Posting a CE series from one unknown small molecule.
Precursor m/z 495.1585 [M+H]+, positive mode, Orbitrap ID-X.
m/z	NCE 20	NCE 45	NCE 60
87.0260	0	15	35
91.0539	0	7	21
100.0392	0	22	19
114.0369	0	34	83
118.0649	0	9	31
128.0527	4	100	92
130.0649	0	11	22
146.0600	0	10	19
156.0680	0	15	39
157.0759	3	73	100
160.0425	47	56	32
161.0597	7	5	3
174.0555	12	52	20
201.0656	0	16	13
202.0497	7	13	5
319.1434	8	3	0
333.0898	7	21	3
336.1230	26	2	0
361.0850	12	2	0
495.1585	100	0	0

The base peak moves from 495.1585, C26H27N2O6S+, at the lowest energy to 157.0759, C10H9N2+, at the highest.
Annotate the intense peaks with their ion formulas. 361.0850 C17H17N2O5S+, 336.1230 C20H18NO4+, 333.0898 C16H17N2O4S+, 202.0497 C11H8NO3+, 201.0656 C11H9N2O2+, 174.0555 C10H8NO2+, 160.0425 C6H10NO2S+, 157.0759 C10H9N2+
Predicted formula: C26H26N2O6S
Which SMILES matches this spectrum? CC1(C)SC2C(NC(=O)C(C(=O)Oc3ccc4c(c3)CCC4)c3ccccc3)C(=O)N2C1C(=O)O
Name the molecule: Carindacillin
